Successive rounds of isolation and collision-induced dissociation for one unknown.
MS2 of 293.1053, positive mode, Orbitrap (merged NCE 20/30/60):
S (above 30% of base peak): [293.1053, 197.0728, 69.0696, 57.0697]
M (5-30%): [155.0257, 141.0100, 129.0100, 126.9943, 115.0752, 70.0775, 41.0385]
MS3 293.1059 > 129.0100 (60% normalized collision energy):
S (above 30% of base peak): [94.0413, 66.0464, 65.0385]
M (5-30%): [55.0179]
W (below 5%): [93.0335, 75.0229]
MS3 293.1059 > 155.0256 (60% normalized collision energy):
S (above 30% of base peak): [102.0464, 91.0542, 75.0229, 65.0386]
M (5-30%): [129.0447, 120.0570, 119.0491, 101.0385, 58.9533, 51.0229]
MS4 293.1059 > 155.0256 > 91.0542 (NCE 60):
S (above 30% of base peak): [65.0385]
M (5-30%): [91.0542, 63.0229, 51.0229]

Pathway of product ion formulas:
C15H18ClN2O2+ -(C9H12N2O)-> C6H6ClO+
adduct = [M+H]+
formula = C15H17ClN2O2
class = Phenol ethers
smiles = CC(C)(C)C(=O)C(Oc1ccc(Cl)cc1)n1ccnc1
name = Climbazole
